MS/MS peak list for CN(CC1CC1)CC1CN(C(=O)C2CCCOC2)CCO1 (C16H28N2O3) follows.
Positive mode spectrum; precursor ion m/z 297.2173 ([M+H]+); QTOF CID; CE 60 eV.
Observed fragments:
    131.118 | 46
    100.076 | 91
    88.075 | 54
    86.060 | 36
    85.065 | 69
    82.065 | 35
    81.072 | 29
    79.052 | 37
    74.060 | 81
    70.065 | 99
    67.054 | 100
    65.040 | 19
Ion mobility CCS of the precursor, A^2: 167.4
